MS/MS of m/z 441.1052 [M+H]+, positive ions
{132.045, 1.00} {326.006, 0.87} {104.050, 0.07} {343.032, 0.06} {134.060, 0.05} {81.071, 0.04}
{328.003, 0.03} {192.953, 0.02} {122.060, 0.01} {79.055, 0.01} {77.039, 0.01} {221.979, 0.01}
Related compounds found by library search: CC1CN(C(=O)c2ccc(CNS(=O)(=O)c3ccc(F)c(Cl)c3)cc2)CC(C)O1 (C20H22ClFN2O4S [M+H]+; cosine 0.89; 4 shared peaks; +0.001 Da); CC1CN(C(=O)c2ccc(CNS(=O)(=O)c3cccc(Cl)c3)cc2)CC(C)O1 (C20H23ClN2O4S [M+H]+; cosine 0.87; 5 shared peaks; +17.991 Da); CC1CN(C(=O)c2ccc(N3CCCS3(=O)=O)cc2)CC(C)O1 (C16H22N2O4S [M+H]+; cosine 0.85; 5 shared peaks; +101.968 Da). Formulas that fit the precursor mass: C20H22ClFN2O4S (+1.5 ppm), C26H17ClF4 (+5.5 ppm), C18H13F5N6O2 (-9.3 ppm); 319 CHNOPSFCl formulas within 10 ppm. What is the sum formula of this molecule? C20H22ClFN2O4S. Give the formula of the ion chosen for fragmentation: C20H23ClFN2O4S+. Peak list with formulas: 343.032 C14H13ClFN2O3S+; 326.006 C14H10ClFNO3S+; 134.060 C8H8NO+. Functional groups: amide, sulfonamide, benzene ring, aryl fluoride, aryl chloride. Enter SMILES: c1(CNS(=O)(=O)c2ccc(F)c(Cl)c2)ccc(C(=O)NCC2CCCCO2)cc1. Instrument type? Bruker timsTOF Pro 2. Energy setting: 40 eV. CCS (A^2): 197.2.
